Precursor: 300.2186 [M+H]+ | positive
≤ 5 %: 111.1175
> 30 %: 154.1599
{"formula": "C17H25N5", "precursor_ion": "C17H26N5+", "fragments": "154.1599 C10H20N+", "smiles": "CCC1CCC(N(C)Cc2nnnn2-c2ccccc2)CC1", "instrument": "Bruker timsTOF Pro 2", "collision_energy": "stepped 20/40/60 eV", "ccs": "223.9"}
